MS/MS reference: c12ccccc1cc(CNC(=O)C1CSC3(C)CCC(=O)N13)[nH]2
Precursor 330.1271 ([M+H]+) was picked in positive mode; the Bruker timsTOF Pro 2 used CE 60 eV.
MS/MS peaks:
moz:130.066; i:100; label:C9H8N+ / moz:128.050; i:4; label:C9H6N+
moz:103.055; i:20 / moz:94.065; i:4; label:C6H8N+
moz:77.039; i:9; label:C6H5+
